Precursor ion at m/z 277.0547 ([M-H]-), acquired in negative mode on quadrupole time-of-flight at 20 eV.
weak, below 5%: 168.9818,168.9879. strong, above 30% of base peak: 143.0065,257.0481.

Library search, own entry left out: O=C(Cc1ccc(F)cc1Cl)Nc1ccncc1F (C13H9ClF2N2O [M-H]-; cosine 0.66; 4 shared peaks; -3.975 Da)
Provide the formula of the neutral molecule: C14H12ClFN2O
Determine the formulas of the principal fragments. 257.0481 C14H10ClN2O-; 143.0065 C7H5ClF-
Translate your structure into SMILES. Cc1ncccc1NC(=O)Cc1cccc(Cl)c1F
